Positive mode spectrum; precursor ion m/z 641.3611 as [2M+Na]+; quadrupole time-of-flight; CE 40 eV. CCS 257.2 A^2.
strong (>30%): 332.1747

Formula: C16H24FN3O2
Precursor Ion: C32H48F2N6NaO4+
Fragments: 332.1747 C16H24FN3NaO2+
